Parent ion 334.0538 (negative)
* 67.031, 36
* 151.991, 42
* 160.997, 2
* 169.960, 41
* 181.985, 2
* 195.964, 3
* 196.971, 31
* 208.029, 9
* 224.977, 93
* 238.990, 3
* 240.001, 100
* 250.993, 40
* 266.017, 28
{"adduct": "[M-H]-", "candidate_formulas": "C14H14ClN5OS (+0.9 ppm), C13H19Cl2N3OS (-4.5 ppm), C10H20F2NO3PS2 (+6.1 ppm); 91 CHNOPSFCl formulas within 10 ppm", "formula": "C14H14ClN5OS", "fragments": "266.017 C11H9ClN3OS-, 250.993 C10H6ClN3OS-, 240.001 C9H7ClN3OS-, 224.977 C8H4ClN3OS-, 208.029 C9H7ClN3O-, 67.031 C3H3N2-", "smiles": "c1(Cl)ccc(OC)c(-c2nnc(SCCn3cccn3)[nH]2)c1", "instrument": "Bruker timsTOF Pro 2", "collision_energy": "40 eV", "ccs": "177.6"}
